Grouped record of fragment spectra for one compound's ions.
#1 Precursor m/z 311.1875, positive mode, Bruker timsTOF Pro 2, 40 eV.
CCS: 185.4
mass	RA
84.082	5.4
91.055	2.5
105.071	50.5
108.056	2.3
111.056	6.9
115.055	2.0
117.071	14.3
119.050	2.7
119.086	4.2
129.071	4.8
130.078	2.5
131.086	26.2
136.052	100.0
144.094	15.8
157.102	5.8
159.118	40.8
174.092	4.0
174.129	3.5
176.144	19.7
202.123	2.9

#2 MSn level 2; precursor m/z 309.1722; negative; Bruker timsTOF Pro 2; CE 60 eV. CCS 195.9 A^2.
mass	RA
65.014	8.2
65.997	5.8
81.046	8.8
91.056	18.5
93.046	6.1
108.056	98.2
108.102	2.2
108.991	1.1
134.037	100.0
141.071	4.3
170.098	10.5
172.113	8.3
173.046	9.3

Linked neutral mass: 310.1802 from 311.1875 as [M+H]+; 310.1795 from 309.1722 as [M-H]-
Question: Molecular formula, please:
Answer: C18H22N4O
Question: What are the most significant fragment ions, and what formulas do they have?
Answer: from the [M-H]- precursor, 170.098 C12H12N-; 134.037 C6H4N3O-; 108.056 C5H6N3-; 91.056 C7H7-; 81.046 C4H5N2-
Question: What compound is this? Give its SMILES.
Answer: Cc1ccccc1C1CCN(C(=O)Nc2ccnnc2C)CC1
